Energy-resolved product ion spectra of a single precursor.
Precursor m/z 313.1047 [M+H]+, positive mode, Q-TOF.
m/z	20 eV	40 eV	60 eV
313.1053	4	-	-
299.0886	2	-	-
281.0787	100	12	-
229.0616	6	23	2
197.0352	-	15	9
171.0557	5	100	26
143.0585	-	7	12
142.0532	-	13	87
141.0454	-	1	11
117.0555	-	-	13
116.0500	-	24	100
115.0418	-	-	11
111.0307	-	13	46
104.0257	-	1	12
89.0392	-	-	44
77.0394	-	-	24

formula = C14H12N6O3
smiles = COC(=O)c1cc(C(=O)Nc2nnc[nH]2)n(-c2ccccc2)n1
